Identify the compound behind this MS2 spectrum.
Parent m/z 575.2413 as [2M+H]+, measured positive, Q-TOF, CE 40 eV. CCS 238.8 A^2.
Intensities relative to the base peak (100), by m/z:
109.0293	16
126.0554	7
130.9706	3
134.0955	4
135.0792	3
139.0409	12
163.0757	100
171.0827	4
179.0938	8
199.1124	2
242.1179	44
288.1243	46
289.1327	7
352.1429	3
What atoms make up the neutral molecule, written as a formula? C16H17NO4. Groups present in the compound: carboxylic acid; amide; benzene ring; furan. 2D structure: Cc1ccc(C(=O)NC(C(=O)O)c2ccc(C)c(C)c2)o1.
